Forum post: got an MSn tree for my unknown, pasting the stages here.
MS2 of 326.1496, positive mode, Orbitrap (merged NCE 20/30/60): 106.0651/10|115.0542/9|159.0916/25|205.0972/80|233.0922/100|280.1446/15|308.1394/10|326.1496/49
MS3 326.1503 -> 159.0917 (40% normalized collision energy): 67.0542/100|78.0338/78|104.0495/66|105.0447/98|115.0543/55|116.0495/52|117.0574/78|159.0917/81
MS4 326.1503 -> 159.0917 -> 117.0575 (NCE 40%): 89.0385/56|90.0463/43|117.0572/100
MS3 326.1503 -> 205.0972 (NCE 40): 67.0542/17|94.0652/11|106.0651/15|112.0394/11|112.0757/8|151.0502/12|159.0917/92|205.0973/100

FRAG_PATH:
C18H20N3O3+ -(C8H9NO3)-> C10H11N2+ -(C2H4N)-> C8H7N+
C18H20N3O3+ -(C7H7NO)-> C11H13N2O2+
What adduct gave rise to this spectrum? [M+H]+. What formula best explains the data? C18H19N3O3. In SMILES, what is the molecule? O=C(O)c1cccc(N2CCCC(C(=O)Nc3ccccc3)C2)n1.
